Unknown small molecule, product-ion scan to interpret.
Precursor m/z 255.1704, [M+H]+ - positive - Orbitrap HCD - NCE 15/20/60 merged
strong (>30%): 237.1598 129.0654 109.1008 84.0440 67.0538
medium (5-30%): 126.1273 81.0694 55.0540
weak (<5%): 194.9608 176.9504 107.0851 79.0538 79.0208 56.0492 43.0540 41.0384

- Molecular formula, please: C13H22N2O3
- Inferred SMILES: N1C(=O)CCC1C(=O)NCC1(O)CCCC(C)C1
